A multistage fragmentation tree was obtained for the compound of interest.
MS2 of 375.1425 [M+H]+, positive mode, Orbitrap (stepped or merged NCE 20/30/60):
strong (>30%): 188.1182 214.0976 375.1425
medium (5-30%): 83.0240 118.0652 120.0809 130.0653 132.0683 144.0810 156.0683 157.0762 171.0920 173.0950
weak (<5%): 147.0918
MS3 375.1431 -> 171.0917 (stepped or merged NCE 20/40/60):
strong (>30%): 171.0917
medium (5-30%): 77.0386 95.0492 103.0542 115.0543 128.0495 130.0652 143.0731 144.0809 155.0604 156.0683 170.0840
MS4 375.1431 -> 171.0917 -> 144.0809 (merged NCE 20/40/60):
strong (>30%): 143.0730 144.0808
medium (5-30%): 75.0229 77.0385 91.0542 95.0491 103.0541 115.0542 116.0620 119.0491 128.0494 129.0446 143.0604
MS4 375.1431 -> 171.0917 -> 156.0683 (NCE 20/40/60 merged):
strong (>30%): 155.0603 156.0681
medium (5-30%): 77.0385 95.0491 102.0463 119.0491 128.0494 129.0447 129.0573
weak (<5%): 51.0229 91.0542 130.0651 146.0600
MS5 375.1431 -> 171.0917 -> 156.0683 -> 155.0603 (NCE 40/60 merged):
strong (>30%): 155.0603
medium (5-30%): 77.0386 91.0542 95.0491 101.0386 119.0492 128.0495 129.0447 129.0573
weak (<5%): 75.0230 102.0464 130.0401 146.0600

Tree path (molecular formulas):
C19H18F3N4O+ -(C8H7F3N2O)-> C11H11N2+ -(CHN)-> C10H10N+
C19H18F3N4O+ -(C8H7F3N2O)-> C11H11N2+ -(CH3)-> C10H8N2+ -(H)-> C10H7N2+
FORMULA: C19H17F3N4O
SMILES: Cc1nn(C)c(NC(=O)NCc2cc(F)c(F)c(F)c2)c1-c1ccccc1
